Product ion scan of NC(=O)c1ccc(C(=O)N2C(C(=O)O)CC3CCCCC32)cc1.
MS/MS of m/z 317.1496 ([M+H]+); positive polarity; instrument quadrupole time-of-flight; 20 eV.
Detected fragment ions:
Product m/z    INTENSITY (%)  assignment
148.0400       100            C8H6NO2+
271.1446       65             C16H19N2O2+
124.1126       42             C8H14N+
317.1502       40             C17H21N2O4+
165.0666       7              C8H9N2O2+
299.1395       2              C17H19N2O3+
